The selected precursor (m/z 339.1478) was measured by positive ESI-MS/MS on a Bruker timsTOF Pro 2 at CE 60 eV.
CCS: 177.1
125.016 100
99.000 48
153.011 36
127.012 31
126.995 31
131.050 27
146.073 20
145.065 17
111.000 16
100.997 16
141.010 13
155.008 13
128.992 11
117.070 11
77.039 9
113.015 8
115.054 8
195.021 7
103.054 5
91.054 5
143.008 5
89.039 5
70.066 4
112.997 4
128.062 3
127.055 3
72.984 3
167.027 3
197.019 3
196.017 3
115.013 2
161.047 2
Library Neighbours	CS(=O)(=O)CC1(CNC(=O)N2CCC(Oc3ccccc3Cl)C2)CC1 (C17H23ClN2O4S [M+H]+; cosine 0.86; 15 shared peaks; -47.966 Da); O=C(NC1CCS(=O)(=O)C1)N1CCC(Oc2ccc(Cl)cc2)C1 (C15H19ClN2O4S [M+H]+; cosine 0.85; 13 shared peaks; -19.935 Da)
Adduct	[M+H]+
Neutral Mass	338.1397
Candidate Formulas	C18H18F4N2 (-0.3 ppm), C17H23ClN2O3 (+2.4 ppm), C18H18N4O3 (+7.8 ppm); 54 CHNOPSFCl formulas within 10 ppm
Formula	C17H23ClN2O3
Fragments	153.011 C8H6ClO+; 131.050 C9H7O+; 126.995 C6H4ClO+; 125.016 C7H6Cl+; 99.000 C5H4Cl+
Rdbe	7
Smiles	COC1(CNC(=O)N2CCC(Oc3ccccc3Cl)C2)CCC1
